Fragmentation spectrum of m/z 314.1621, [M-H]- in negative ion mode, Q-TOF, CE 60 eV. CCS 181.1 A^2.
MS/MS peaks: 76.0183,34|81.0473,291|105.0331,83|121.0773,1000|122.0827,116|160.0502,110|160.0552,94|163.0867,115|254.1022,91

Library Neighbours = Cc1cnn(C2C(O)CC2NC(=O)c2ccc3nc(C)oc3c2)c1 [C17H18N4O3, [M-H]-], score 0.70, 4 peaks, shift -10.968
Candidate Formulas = C16H21N5O2 (-0.5 ppm), C13H22FN5O3 (-4.1 ppm), C14H20F3N5 (+7.3 ppm), C11H27FN3O4P (-9.3 ppm); 23 CHNOPSFCl formulas within 10 ppm
Formula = C16H21N5O2
Groups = amide, pyridine, pyrazole
Smiles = CN(C)c1ccc(C(=O)NC2CCOC2c2ccnn2C)cn1
Name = 6-(dimethylamino)-N-[(2S,3S)-2-(1-methyl-1H-pyrazol-5-yl)oxolan-3-yl]pyridine-3-carboxamide
